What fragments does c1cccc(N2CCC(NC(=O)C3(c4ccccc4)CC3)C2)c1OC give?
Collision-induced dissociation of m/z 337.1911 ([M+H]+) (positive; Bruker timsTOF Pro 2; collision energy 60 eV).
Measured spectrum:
<peaks>
77.0393 / 2% = C6H5+
91.0549 / 45% = C7H7+
105.0579 / 3% = C7H7N+
115.0547 / 100% = C9H7+
117.0704 / 84% = C9H9+
120.0449 / 13% = C7H6NO+
121.0523 / 7% = C7H7NO+
133.0528 / 16% = C8H7NO+
136.0762 / 2% = C8H10NO+
146.0606 / 3% = C9H8NO+
160.0759 / 9% = C10H10NO+
</peaks>
CCS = 185.1
